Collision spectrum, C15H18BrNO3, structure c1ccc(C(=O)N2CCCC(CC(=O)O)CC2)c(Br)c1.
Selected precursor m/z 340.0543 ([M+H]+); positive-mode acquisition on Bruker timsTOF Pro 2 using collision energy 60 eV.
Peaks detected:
mz_values = { 75.024, 76.030, 94.041, 154.950, 182.945, 182.956 };
intensity_values = { 0.03, 0.02, 0.02, 1.00, 0.55, 0.08 };
annotation = ["C6H3+", "C6H4+", "C6H6O+", "C6H4Br+", "C7H4BrO+", ""]
Ion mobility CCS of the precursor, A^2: 164.6
